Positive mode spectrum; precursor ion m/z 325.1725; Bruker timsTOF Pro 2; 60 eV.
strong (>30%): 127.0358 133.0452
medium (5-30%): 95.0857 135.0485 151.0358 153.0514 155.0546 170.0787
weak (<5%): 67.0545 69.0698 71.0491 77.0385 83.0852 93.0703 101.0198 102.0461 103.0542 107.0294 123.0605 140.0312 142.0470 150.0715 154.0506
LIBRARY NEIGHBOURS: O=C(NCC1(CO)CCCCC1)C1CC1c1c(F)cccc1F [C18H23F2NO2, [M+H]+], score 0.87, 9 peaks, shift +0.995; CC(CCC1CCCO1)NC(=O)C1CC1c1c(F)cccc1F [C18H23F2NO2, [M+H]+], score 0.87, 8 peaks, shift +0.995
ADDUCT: [M+H]+
FORMULA: C17H22F2N2O2
FRAGMENTS: 155.0546 C8H7F2N+; 153.0514 C9H7F2+; 151.0358 C9H5F2+; 133.0452 C9H6F+; 127.0358 C7H5F2+
SMILES: CC(NC(=O)NC1CC1c1cccc(F)c1F)C1CCOCC1
NAME: 3-[2-(2,3-difluorophenyl)cyclopropyl]-1-[1-(oxan-4-yl)ethyl]urea
